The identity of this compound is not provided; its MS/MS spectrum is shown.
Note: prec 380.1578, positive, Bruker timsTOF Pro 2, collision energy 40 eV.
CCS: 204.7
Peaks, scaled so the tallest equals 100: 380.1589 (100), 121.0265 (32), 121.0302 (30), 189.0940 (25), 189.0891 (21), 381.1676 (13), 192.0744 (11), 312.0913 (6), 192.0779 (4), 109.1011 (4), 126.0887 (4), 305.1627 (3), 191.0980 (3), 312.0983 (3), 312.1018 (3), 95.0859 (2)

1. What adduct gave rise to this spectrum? [M+Na]+
2. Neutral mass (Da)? 357.1689
3. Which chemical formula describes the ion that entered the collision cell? C19H23N3NaO4+
4. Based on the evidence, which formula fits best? C19H23N3O4
5. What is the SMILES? Cc1nnc(C2CC(O)CN2C(=O)c2ccc(OC3CCCC3)cc2)o1
